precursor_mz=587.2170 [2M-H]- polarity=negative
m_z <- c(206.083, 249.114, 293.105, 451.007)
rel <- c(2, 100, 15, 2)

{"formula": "C16H14N4O2", "fragments": "293.105 C16H13N4O2-, 249.114 C15H13N4-", "rdbe": "12", "smiles": "Cc1c(C=Cc2cnnn2C)nc2ccccc2c1C(=O)O", "instrument": "Bruker timsTOF Pro 2", "collision_energy": "40 eV", "ccs": "236.5"}
